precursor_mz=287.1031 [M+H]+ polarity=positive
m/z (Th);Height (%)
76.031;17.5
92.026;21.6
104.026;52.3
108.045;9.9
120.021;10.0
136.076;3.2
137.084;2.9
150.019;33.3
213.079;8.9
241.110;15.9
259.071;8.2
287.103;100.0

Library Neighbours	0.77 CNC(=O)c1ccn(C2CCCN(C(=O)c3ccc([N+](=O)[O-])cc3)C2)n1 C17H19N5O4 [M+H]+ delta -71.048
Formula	C15H14N2O4
Fragments	241.110 C15H15NO2+, 150.019 C7H4NO3+, 104.026 C7H4O+, 92.026 C6H4O+, 76.031 C6H4+
Groups	amide; nitro; benzene ring
Smiles	CCOc1ccc(NC(=O)c2ccc([N+](=O)[O-])cc2)cc1
Instrument	Bruker timsTOF Pro 2
Collision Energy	stepped 20/40/60 eV
Ccs	171.2
